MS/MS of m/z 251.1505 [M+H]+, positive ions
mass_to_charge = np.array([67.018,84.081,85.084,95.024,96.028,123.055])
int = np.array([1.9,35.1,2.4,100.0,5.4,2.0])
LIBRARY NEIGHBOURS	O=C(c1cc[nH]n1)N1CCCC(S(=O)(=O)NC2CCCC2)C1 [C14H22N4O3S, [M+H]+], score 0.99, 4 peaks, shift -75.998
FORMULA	C12H18N4O2
FRAGMENTS	95.024 C4H3N2O+, 84.081 C5H10N+
RDBE	6
GROUPS	amide, piperidine, pyrazole
NAME	1-(1-ethyl-1H-pyrazole-5-carbonyl)piperidine-2-carboxamide
SMILES	CCn1nccc1C(=O)N1CCCCC1C(N)=O
INSTRUMENT	Bruker timsTOF Pro 2
COLLISION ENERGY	60 eV
CCS	155.6
